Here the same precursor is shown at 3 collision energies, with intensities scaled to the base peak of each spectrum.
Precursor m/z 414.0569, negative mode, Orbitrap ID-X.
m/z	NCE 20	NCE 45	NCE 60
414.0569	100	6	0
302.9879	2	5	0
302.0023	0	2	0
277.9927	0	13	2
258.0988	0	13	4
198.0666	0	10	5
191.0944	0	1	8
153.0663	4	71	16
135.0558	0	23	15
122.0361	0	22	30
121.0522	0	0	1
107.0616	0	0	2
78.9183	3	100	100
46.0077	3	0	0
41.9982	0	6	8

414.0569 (C18H17BrN5O2-) dominates at low energy and 78.9183 (Br-) at high energy.
adduct	[M-H]-
formula	C18H18BrN5O2
smiles	CCCc1cc(=O)nc(-n2nc(C)cc2NC(=O)c2ccccc2Br)[nH]1
